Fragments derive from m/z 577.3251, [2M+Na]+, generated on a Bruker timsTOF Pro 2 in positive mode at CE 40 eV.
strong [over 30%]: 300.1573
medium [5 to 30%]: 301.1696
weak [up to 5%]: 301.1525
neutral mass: 277.1678
formula: C16H23NO3
fragments: 300.1573 C16H23NNaO3+
